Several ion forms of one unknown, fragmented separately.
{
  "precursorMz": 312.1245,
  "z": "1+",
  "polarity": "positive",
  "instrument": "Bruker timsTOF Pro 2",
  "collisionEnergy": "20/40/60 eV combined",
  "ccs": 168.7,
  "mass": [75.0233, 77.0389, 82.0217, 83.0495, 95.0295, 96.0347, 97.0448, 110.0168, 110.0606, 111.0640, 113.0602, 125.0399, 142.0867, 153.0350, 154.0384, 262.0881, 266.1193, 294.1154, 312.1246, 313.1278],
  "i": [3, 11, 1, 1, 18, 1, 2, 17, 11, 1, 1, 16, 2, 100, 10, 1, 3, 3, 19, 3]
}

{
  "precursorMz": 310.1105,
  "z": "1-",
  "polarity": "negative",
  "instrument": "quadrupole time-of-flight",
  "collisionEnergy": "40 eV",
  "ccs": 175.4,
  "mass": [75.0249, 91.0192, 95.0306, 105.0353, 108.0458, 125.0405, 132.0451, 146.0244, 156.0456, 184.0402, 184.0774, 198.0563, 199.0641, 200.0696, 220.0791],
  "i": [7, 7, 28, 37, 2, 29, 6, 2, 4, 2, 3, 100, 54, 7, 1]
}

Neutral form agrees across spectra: 311.1172 from 312.1245 as [M+H]+, 311.1178 from 310.1105 as [M-H]-.
State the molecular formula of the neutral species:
C15H18FNO5
What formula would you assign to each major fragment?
from the [M+H]+ precursor, 153.0350 C8H6FO2+; 125.0399 C7H6FO+; 110.0168 C6H3FO+; 95.0295 C6H4F+; 77.0389 C6H5+
Which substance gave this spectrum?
1-(2-fluoro-3-methoxybenzoyl)-3-(methoxymethyl)pyrrolidine-3-carboxylic acid
Can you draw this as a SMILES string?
c1cc(OC)c(F)c(C(=O)N2CCC(COC)(C(=O)O)C2)c1
